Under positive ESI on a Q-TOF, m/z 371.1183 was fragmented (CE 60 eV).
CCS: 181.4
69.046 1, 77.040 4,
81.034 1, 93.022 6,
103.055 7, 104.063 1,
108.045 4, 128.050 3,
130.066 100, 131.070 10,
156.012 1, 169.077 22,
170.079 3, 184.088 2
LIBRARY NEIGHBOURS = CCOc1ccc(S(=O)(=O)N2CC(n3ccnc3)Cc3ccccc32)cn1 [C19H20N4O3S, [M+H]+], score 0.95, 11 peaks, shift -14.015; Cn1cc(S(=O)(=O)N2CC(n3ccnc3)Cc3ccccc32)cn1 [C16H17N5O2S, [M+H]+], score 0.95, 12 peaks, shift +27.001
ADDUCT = [M+H]+
CANDIDATE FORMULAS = C18H18N4O3S (+2.9 ppm), C8H22ClF2N6O4P (+3.6 ppm), C13H24FN2O5PS (-4.7 ppm), C15H16F2N4O5 (+5.8 ppm); 121 CHNOPSFCl formulas within 10 ppm
FORMULA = C18H18N4O3S
SMILES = COc1ccc(S(=O)(=O)N2CC(n3ccnc3)Cc3ccccc32)cn1
NAME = 3-(1H-imidazol-1-yl)-1-[(6-methoxypyridin-3-yl)sulfonyl]-1,2,3,4-tetrahydroquinoline
